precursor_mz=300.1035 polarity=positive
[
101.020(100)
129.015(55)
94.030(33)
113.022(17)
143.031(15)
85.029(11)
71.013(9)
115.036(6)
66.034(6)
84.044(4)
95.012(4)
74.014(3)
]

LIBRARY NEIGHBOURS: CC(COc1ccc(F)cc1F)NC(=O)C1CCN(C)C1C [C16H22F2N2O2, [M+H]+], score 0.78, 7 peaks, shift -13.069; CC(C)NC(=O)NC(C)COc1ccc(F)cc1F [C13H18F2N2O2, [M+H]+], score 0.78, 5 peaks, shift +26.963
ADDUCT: [M+H]+
NEUTRAL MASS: 299.0969
FORMULA: C14H15F2NO4
FRAGMENTS: 143.031 C7H5F2O+, 129.015 C6H3F2O+, 115.036 C6H5F2+, 113.022 C5H5O3+, 101.020 C5H3F2+, 85.029 C4H5O2+, 71.013 C3H3O2+, 66.034 C4H4N+
SMILES: C(C)(COc1ccc(F)cc1F)NC(=O)C1CC1C(=O)O
INSTRUMENT: Bruker timsTOF Pro 2
COLLISION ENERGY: 60 eV
CCS: 167.8
